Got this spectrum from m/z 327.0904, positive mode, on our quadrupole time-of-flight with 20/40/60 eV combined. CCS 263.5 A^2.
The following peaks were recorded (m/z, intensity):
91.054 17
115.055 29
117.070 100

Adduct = [M+H]+
Candidate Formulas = C16H14N4O2S (-1.9 ppm), C9H17ClFN6O2P (+2.5 ppm), C10H19ClN4O4S (+4.8 ppm), C11H18O11 (-5.5 ppm); 81 CHNOPSFCl formulas within 10 ppm
Formula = C16H14N4O2S
Fragments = 117.070 C9H9+; 115.055 C9H7+; 91.054 C7H7+
Diagnostic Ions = 91.054 = benzyl/tropylium
Smiles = O=C(Cc1csc(-c2nnc[nH]2)n1)OCC=Cc1ccccc1
Name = 3-phenylprop-2-en-1-yl 2-[2-(4H-1,2,4-triazol-3-yl)-1,3-thiazol-4-yl]acetate
